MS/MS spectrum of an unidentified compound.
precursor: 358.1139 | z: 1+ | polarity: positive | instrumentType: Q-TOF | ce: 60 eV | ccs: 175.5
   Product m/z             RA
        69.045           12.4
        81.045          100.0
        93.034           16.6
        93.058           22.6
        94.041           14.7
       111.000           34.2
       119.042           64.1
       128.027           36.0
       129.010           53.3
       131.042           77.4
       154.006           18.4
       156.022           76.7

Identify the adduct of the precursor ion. [M+H]+. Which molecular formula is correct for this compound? C16H18ClF2N3O2. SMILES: N(Cc1nccn1C(F)F)c1cc(Cl)ccc1OCC1CCCO1.
